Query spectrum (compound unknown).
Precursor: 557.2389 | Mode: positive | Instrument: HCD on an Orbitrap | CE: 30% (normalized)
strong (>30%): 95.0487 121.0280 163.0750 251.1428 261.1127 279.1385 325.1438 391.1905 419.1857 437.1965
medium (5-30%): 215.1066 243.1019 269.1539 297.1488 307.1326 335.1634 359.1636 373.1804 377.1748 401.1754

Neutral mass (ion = [M+H-H2O]+): 557.2389 + 17.0033 = 574.2422 Da.
Within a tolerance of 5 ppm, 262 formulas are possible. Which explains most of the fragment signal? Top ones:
C23H38N6O9S +0.2 ppm, 100%
C26H35ClN8O5 +0.5 ppm, 100%
C30H38O11 +1.4 ppm, 97%
Tied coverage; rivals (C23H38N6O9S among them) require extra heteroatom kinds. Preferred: C30H38O11, +1.4 ppm, RDBE 12.
Explaining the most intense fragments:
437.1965 C26H29O6+, loss of C4H8O4
419.1857 C26H27O5+, loss of C4H10O5
391.1905 C25H27O4+, loss of C5H10O6
377.1748 C24H25O4+, loss of C6H12O6
325.1438 C20H21O4+, loss of C10H16O6
261.1127 C15H17O4+, loss of C15H20O6
163.0750 C10H11O2+, loss of C20H26O8
121.0280 C7H5O2+, loss of C23H32O8
95.0487 C6H7O+, loss of C24H30O9
Parts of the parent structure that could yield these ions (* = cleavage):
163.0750 *C1C(=O)CC(c2ccoc2)C1(*)C
121.0280 *C(=O)CC(*)c1ccoc1
95.0487 *CC(*)c1ccoc1
NPClassifier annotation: Terpenoids > Triterpenoids
Natural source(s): Melia azedarach
Identified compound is Isochuanliansu; C30H38O11; CC(=O)OC1CC(O)C23COC(O)C1(C)C2CC(O)C1(C)C2C(=O)CC(c4ccoc4)C2(C)C(OC(C)=O)C(=O)C13
